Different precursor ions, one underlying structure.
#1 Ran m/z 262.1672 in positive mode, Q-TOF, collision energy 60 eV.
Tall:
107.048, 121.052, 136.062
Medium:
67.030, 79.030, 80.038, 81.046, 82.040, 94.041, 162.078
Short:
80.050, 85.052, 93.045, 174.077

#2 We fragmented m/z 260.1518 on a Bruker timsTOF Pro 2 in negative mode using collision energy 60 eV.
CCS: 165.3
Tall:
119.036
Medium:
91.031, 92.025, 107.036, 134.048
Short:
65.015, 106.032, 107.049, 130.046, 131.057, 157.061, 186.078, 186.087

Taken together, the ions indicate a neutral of 261.1599 from 262.1672 as [M+H]+; 261.1591 from 260.1518 as [M-H]-.
Formula	C13H19N5O
Fragments	from the [M-H]- precursor, 134.048 C5H4N5-, 119.036 C5H3N4-
Smiles	CCC(Nc1ccc2nncn2n1)C1CCCCO1
Name	N-[1-(oxan-2-yl)propyl]-[1,2,4]triazolo[4,3-b]pyridazin-6-amine
